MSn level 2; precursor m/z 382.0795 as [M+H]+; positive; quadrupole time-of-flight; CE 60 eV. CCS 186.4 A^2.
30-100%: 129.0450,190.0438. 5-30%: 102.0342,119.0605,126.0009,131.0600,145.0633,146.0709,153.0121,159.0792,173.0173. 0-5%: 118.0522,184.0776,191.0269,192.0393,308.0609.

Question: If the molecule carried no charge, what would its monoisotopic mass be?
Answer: 381.0718
Question: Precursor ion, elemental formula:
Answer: C18H16N5OS2+
Question: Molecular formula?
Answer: C18H15N5OS2
Question: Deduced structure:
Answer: C=CCn1c(SCc2nc(N)c3ccccc3n2)nc2ccsc2c1=O
